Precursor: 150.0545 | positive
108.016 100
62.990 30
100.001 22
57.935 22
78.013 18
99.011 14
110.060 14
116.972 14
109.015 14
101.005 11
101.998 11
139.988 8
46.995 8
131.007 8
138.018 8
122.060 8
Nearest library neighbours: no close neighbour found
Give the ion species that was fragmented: [M+H-H2O]+
Which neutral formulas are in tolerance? C6H11F2NS (-1.4 ppm), C8H9NO3 (-2.7 ppm)
Neutral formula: C8H9NO3
What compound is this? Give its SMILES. O=c1c(C)cccn1CC(=O)O
Instrument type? Orbitrap ID-X
CE: NCE 20/30/60 merged
